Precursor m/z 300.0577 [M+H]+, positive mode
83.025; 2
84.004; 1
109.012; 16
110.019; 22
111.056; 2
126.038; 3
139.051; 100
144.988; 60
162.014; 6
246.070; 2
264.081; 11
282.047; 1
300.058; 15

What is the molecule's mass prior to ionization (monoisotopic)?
299.0495
Possible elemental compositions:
C12H14ClN3O2S (+3.0 ppm), C11H19Cl2NO2S (-3.1 ppm), C18H6FN3O (+3.1 ppm), C7H14ClF4N3OS (+7.4 ppm); 56 CHNOPSFCl formulas within 10 ppm
MolecularFormula:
C12H14ClN3O2S
Annotated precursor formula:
C12H15ClN3O2S+
Please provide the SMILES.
Cc1noc(CCC(=O)NCCc2ccc(Cl)s2)n1
Which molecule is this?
N-[2-(5-chlorothiophen-2-yl)ethyl]-3-(3-methyl-1,2,4-oxadiazol-5-yl)propanamide
Which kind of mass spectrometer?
Bruker timsTOF Pro 2
Energy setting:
20/40/60 eV combined
Collision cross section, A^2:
163.3
